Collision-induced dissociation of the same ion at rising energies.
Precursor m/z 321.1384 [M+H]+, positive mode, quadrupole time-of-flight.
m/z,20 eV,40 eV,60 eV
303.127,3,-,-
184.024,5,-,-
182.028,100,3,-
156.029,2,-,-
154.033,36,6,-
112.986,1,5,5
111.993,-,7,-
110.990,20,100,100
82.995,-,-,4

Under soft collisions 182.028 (C8H8NO2S+) leads; under hard collisions 110.990 (C5H3OS+) leads.
{"fragments": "182.028 C8H8NO2S+; 154.033 C7H8NOS+; 110.990 C5H3OS+", "formula": "C15H20N4O2S", "smiles": "CN(CC(=O)Nc1cc(C(C)(C)C)n[nH]1)C(=O)c1cccs1"}
